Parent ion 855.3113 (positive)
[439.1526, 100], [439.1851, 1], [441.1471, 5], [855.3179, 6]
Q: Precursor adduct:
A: [2M+Na]+
Q: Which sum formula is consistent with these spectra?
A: C21H25ClN4O3
Q: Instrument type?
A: Bruker timsTOF Pro 2
Q: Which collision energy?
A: stepped 20/40/60 eV
Q: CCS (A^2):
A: 289.4
